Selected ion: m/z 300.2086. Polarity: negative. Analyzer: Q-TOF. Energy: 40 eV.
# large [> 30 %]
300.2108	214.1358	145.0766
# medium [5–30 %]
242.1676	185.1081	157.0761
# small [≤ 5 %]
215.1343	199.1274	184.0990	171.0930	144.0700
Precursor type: [M-H]-
Candidate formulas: C18H27N3O (+1.5 ppm), C15H28FN3O2 (-2.3 ppm), C11H24FN9 (+6.7 ppm); 8 CHNOPSFCl formulas within 10 ppm
So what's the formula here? C18H27N3O
Assigned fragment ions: 242.1676 C15H20N3-; 214.1358 C13H16N3-; 145.0766 C9H9N2-
Q: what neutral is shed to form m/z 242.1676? C3H6O
Identified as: 2-methyl-4-[3-(5-methyl-1H-1,3-benzodiazol-2-yl)piperidin-1-yl]butan-2-ol
Structure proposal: C(C)(C)(O)CCN1CCCC(c2nc3cc(C)ccc3[nH]2)C1
